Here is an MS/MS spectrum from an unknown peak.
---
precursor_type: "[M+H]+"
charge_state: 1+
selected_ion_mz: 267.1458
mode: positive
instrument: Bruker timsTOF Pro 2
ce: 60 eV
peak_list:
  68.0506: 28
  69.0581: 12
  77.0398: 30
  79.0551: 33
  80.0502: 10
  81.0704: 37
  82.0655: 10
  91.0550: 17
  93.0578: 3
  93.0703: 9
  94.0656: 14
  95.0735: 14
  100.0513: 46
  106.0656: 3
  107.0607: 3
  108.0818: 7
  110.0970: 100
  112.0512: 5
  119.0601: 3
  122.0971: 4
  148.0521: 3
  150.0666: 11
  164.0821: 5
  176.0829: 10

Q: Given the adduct [M+H]+, what is the neutral mass? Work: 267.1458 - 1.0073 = 266.1385 Da.
Q: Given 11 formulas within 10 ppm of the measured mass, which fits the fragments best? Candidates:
C12H18N4O3 +2.4 ppm, 85%
C10H15FN8 -6.9 ppm, 67%
C12H18F4N2 -7.8 ppm, 64%
C10H15FN8 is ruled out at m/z 100.0513, a fragment that C12H18N4O3 explains as C3H6N3O+.
Best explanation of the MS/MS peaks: C12H18N4O3 (+2.4 ppm, RDBE 6).
MS2 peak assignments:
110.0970 C7H12N+, loss of C5H7N3O3
100.0513 C3H6N3O+, loss of C9H13NO2
91.0550 C7H7+, loss of C5H12N4O3
81.0704 C6H9+, loss of C6H10N4O3
79.0551 C6H7+, loss of C6H12N4O3
77.0398 C6H5+, loss of C6H14N4O3
68.0506 C4H6N+, loss of C8H13N3O3
For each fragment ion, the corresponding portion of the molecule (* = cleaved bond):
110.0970 *C1C(C2CC2)CCN1*
100.0513 *c1n[nH]c(=O)n1C
81.0704 *CCC(*)C1CC1
79.0551 *CCC(*)C1CC1
Hit: 3-[3-cyclopropyl-1-(2-hydroxyacetyl)pyrrolidin-2-yl]-4-methyl-4,5-dihydro-1H-1,2,4-triazol-5-one, C12H18N4O3, Cn1c(C2C(C3CC3)CCN2C(=O)CO)n[nH]c1=O
Because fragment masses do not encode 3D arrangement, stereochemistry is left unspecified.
